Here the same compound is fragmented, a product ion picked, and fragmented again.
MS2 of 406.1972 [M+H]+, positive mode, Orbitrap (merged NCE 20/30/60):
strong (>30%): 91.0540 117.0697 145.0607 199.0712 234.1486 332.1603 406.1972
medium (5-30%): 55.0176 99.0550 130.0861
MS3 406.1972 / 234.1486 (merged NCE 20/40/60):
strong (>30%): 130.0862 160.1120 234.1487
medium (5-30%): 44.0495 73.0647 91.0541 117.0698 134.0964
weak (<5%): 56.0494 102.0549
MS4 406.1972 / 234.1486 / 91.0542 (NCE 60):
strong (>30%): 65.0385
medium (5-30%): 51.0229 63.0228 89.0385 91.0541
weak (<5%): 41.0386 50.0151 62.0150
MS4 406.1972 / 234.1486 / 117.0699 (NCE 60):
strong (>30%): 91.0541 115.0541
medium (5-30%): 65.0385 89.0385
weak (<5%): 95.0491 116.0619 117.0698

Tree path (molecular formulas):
C20H28N3O6+, minus C6H8N2O4 gives C14H20NO2+, minus C7H13NO2 gives C7H7+
C20H28N3O6+, minus C6H8N2O4 gives C14H20NO2+, minus C5H11NO2 gives C9H9+
Formula	C20H27N3O6
Smiles	CCOC(=O)C(CCc1ccccc1)NC(C)C(=O)N1C(=O)N(C)CC1C(=O)O
Name	imidapril
